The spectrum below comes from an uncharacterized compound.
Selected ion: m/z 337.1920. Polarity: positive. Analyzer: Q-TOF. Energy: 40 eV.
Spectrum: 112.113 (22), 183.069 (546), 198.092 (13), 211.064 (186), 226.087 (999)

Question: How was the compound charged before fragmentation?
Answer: [M+H]+
Question: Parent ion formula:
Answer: C21H25N2O2+
Question: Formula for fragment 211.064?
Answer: C13H9NO2+
Question: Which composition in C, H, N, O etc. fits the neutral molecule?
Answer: C21H24N2O2
Question: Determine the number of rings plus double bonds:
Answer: 11
Question: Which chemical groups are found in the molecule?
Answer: amide, methoxy, aniline nitrogen, benzene ring, pyrrolidine
Question: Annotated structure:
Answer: COc1cccc(Nc2ccccc2C(=O)N2CCC(C3CC3)C2)c1
